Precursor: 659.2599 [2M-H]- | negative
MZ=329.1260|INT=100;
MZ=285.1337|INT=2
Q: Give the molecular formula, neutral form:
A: C16H18N4O4
Q: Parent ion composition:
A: C32H35N8O8-
Q: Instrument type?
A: Bruker timsTOF Pro 2
Q: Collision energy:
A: 20 eV
Q: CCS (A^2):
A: 253.7
